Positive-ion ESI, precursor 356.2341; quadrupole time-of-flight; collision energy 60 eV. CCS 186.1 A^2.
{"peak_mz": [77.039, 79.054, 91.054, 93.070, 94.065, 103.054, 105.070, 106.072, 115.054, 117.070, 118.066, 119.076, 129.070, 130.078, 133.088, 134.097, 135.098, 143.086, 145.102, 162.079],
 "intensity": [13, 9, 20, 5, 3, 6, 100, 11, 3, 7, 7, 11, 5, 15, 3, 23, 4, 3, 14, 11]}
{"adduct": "[M+H]+", "candidate_formulas": "C16H32F3N3S (-0.2 ppm), C14H29N9S (+0.5 ppm), C21H29N3O2 (+2.4 ppm); 31 CHNOPSFCl formulas within 10 ppm", "formula": "C21H29N3O2", "fragments": "134.097 C9H12N+, 105.070 C8H9+, 91.054 C7H7+", "diagnostic_ions": "91.054 = benzyl/tropylium; 77.039 = phenyl", "rdbe": "9", "smiles": "Cc1ccc(CC(CO)CNC(=O)NCc2cccc(N(C)C)c2)cc1"}
